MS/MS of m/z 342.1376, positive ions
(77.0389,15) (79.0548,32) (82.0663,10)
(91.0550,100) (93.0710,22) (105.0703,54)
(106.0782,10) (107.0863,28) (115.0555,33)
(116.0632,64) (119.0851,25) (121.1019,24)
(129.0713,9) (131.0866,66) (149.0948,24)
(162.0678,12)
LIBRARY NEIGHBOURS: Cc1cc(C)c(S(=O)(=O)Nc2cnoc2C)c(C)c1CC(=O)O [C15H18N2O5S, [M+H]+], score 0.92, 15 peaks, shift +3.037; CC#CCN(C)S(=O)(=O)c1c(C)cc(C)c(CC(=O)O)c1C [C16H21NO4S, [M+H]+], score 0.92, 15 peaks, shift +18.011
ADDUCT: [M+H]+
NEUTRAL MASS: 341.1297
FORMULA: C16H23NO5S
FRAGMENTS: 131.0866 C10H11+; 119.0851 C9H11+; 116.0632 C9H8+; 115.0555 C9H7+; 91.0550 C7H7+
SMILES: Cc1cc(C)c(S(=O)(=O)N2CCC(O)C2C)c(C)c1CC(=O)O
INSTRUMENT: Bruker timsTOF Pro 2
COLLISION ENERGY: 60 eV
CCS: 171.5
